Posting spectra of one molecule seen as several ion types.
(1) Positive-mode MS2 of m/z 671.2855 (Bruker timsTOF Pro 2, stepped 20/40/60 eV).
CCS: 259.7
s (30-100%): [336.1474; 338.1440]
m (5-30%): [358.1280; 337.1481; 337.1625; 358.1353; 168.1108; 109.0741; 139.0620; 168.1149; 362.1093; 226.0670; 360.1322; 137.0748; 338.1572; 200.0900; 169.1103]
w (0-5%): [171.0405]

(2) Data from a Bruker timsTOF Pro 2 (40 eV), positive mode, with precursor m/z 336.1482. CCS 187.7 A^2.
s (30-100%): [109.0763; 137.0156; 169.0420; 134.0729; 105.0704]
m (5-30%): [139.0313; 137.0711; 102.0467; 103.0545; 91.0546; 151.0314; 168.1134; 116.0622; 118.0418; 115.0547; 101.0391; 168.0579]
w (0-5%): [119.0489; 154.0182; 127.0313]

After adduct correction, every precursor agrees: 335.1391 from 671.2855 as [2M+H]+, 335.1409 from 336.1482 as [M+H]+.
formula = C17H22ClN3O2
fragments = from the [M+H]+ precursor, 169.0420 C9H10ClO+, 139.0313 C8H8Cl+, 137.0156 C8H6Cl+, 109.0763 C6H9N2+, 105.0704 C8H9+
smiles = COCC(c1ccc(Cl)cc1)N(C)C(=O)Cc1c(C)n[nH]c1C
